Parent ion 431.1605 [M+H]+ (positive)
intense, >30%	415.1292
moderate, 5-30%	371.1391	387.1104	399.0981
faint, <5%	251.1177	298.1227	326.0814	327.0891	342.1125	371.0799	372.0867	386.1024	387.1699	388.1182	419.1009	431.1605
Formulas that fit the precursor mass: C25H22N2O5 (+0.8 ppm), C23H27FN2OS2 (-3.9 ppm), C16H21F3N8OS (+4.9 ppm); 104 CHNOPSFCl formulas within 5 ppm. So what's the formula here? C25H22N2O5. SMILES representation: CN(C)c1ccc2c(c1)Oc1cc(N(C)C)ccc1C21OC(=O)c2cc(C(=O)O)ccc21. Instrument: Orbitrap ID-X. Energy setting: 75% (normalized).
